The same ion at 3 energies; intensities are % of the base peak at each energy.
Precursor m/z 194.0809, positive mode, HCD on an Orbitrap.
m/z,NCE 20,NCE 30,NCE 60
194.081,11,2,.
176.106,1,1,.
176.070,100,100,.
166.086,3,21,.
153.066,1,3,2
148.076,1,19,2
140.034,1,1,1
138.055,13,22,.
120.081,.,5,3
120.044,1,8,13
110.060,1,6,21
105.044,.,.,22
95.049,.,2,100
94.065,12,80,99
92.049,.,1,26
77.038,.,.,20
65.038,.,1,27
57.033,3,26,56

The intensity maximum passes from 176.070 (C10H10NO2+) at low energy to 95.049 (C6H7O+) at high energy.
adduct: [M+H]+
fragments: 176.070 C10H10NO2+, 166.086 C9H12NO2+, 148.076 C9H10NO+, 138.055 C7H8NO2+, 120.044 C7H6NO+, 110.060 C6H8NO+, 95.049 C6H7O+, 94.065 C6H8N+
formula: C10H11NO3
smiles: N(C(=O)CC)c1cccc(C(=O)O)c1
